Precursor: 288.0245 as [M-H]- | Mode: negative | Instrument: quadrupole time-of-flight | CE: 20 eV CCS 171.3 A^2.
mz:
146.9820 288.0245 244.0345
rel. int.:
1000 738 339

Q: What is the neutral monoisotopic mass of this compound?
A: 289.0317
Q: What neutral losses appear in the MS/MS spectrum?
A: CO2 (carbon dioxide) to 244.0345
Q: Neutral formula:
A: C12H10ClF2NO3
Q: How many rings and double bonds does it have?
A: 7
Q: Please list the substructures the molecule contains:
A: carboxylic acid, amide, benzene ring, pyrrolidine, aryl fluoride, aryl chloride
Q: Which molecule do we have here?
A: 1-(2-chloro-4,5-difluorobenzoyl)pyrrolidine-3-carboxylic acid
Q: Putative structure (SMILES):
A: C(=O)(O)C1CCN(C(=O)c2cc(F)c(F)cc2Cl)C1
